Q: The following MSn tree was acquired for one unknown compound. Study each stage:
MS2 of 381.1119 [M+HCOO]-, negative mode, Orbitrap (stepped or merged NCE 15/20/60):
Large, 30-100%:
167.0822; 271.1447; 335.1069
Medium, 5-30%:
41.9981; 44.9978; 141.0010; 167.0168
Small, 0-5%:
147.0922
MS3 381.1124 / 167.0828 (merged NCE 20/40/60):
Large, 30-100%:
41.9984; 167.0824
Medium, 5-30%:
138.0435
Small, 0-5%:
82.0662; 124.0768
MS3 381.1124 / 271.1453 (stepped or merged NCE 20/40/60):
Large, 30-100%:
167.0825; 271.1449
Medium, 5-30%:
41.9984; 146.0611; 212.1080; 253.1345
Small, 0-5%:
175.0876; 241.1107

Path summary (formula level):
C17H21N2O6S-, minus C9H10O4S gives C8H11N2O2-
C17H21N2O6S-, minus CH2O4S gives C16H19N2O2-
Formula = C16H20N2O4S
Smiles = CNC(=O)C1(NC(=O)C2Cc3ccccc3S2(=O)=O)CCCC1
